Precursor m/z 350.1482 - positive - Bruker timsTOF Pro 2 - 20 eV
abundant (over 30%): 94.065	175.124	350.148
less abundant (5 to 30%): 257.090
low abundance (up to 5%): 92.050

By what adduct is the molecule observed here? [M+H]+. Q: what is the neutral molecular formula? C18H18F3N3O. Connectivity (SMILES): O=C(Nc1cc(F)c(F)cc1F)C1CCCCN1Cc1cccnc1. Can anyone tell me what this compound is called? 1-[(pyridin-3-yl)methyl]-N-(2,4,5-trifluorophenyl)piperidine-2-carboxamide.
